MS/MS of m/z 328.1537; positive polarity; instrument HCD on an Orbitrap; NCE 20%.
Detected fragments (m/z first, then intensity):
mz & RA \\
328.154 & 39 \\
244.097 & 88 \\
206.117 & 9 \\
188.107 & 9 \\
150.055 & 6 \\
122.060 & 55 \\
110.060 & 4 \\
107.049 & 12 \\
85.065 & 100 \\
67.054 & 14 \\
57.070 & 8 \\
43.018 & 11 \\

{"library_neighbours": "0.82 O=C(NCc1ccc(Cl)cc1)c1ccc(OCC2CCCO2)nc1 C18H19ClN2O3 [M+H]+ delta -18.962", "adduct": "[M+H]+", "formula": "C19H21NO4", "fragments": "244.097 C14H14NO3+, 122.060 C7H8NO+, 85.065 C5H9O+", "diagnostic_ions": "57.070 = butyl cation", "smiles": "O=C(COc1ccccc1)Nc1cccc(OCC2CCCO2)c1"}
